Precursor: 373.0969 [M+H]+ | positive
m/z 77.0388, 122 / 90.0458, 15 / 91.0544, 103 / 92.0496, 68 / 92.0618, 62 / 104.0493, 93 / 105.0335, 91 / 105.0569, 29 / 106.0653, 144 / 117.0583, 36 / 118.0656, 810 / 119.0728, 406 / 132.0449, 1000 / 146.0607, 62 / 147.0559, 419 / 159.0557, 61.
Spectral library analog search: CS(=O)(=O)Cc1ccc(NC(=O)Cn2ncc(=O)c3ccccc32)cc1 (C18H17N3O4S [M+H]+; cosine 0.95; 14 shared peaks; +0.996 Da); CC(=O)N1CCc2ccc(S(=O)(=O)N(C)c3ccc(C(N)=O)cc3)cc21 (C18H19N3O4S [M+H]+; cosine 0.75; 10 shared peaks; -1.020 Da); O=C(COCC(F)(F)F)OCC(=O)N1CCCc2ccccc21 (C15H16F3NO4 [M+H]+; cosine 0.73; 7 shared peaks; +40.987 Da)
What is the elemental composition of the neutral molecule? C17H16N4O4S
Precursor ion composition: C17H17N4O4S+
Functional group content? amide, sulfonamide, benzene ring
Annotated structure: C(c1ccc(NC(=O)Cn2ncc(=O)c3ccccc32)cc1)S(N)(=O)=O
Identify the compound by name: 2-(4-oxo-1,4-dihydrocinnolin-1-yl)-N-[4-(sulfamoylmethyl)phenyl]acetamide
MS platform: Bruker timsTOF Pro 2
Collision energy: 60 eV
Collision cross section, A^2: 170.7
